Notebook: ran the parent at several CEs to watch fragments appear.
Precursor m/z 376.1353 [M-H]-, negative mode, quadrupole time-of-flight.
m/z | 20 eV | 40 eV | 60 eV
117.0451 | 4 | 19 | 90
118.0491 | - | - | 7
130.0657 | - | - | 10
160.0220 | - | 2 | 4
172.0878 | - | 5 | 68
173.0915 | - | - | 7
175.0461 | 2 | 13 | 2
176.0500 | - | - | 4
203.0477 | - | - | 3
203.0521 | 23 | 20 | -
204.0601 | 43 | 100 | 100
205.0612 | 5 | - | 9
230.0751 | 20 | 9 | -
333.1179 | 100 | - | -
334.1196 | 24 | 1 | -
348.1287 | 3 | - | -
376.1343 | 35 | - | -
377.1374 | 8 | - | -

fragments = 230.0751 C12H12N3S-; 204.0601 C10H10N3S-; 203.0521 C10H9N3S-; 172.0878 C10H10N3-
formula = C19H19N7S
smiles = CCc1ccc(-c2nnc(SC(C)c3nnnn3-c3ccccc3)[nH]2)cc1
